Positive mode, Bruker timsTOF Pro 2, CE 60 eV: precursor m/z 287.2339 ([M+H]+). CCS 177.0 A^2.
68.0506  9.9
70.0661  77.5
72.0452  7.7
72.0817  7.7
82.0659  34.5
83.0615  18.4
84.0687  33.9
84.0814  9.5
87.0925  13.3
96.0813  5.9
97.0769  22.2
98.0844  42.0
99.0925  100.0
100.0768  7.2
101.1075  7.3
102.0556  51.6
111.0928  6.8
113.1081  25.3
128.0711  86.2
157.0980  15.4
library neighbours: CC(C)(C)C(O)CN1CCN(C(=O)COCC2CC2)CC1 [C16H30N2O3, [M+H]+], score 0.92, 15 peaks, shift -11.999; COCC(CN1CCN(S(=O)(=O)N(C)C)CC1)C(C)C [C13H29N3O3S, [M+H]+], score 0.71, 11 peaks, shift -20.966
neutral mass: 286.2256
formula: C15H30N2O3
fragments: 128.0711 C6H10NO2+, 102.0556 C4H8NO2+, 99.0925 C5H11N2+, 98.0844 C5H10N2+, 70.0661 C4H8N+
smiles: CC(C)OCC(=O)N1CCN(CC(O)C(C)(C)C)CC1
